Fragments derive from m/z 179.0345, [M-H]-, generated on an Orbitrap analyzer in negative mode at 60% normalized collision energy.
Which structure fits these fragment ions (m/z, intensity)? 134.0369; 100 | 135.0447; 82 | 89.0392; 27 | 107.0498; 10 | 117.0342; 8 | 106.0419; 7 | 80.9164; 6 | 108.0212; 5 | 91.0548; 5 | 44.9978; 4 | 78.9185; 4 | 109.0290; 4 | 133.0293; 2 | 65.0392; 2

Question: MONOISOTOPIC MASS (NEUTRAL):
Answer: 180.0423
Question: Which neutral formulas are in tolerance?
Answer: C7H10F2OS (-1.5 ppm), C4H9ClN4O2 (+2.1 ppm), C9H8O4 (-2.7 ppm), C10H9FS (+4.9 ppm)
Question: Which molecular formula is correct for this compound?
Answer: C9H8O4
Question: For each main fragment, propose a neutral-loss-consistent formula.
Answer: 135.0447 C8H7O2-, 134.0369 C8H6O2-, 117.0342 C8H5O-, 107.0498 C7H7O-, 89.0392 C7H5-
Question: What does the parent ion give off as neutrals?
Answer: CO2 (carbon dioxide) to 135.0447
Question: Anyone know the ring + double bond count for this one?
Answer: 6
Question: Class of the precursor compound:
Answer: Cinnamic acids and derivatives / Hydroxycinnamic acids and derivatives
Question: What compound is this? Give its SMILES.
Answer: O=C(O)C=Cc1ccc(O)c(O)c1
Question: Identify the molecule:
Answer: caffeic acid
Question: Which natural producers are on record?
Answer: Vitis vinifera, Olea europaea, Actaea racemosa, Malus pumila, among others
